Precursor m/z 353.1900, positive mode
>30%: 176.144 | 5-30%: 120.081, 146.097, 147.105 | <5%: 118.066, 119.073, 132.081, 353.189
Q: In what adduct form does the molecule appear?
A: [M+H]+
Q: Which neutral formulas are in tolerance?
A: C8H24ClF3N10 (+0.3 ppm), C18H25F5O (+0.5 ppm), C18H28N2O3S (+1.9 ppm), C23H25FO2 (-3.2 ppm), C20H29ClO3 (+6.2 ppm); 46 CHNOPSFCl formulas within 10 ppm
Q: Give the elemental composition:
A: C18H28N2O3S
Q: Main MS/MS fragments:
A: 176.144 C12H18N+, 146.097 C10H12N+, 120.081 C8H10N+
Q: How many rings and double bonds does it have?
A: 6
Q: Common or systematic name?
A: 2-{[4-(butan-2-yl)phenyl]amino}-N-(1,1-dioxo-1lambda6-thiolan-3-yl)-N-methylpropanamide
Q: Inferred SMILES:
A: S1(=O)(=O)CCC(N(C)C(=O)C(C)Nc2ccc(C(C)CC)cc2)C1
Q: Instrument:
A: Bruker timsTOF Pro 2
Q: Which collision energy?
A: 20/40/60 eV combined
Q: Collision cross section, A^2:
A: 189.7
